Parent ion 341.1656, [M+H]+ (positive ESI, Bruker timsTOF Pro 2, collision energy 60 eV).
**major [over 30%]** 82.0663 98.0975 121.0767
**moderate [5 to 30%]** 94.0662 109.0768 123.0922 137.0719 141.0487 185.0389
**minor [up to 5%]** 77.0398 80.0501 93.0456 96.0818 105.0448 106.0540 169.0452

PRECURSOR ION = C15H25N4O3S+
FORMULA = C15H24N4O3S
RDBE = 6
GROUPS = amide, sulfonamide, piperidine, imidazole
SMILES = CC(=O)N1CCC(CNS(=O)(=O)c2cn3c(n2)CCCC3)CC1
